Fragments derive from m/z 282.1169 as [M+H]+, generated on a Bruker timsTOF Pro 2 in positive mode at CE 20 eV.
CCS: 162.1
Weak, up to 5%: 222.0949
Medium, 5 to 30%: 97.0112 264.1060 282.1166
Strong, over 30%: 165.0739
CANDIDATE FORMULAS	C14H19NO3S (+3.8 ppm), C10H19NO8 (-5.1 ppm), C15H12FN5 (+6.9 ppm), C11H17F2NO5 (+7.6 ppm), C11H23NO3S2 (-8.2 ppm); 21 CHNOPSFCl formulas within 10 ppm
FORMULA	C14H19NO3S
GROUPS	carboxylic acid; amide; thiophene
SMILES	O=C(O)CCNC(=O)C1(c2cccs2)CCCCC1
